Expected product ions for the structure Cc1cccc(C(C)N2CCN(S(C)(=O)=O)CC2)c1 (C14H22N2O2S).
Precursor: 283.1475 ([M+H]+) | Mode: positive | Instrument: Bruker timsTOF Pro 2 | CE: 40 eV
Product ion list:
mz, Abundance %
119.086, 100
91.054, 24
117.070, 17
103.054, 5
85.076, 4
165.069, 4
87.092, 4
86.084, 3
104.062, 3
93.070, 2
77.039, 2
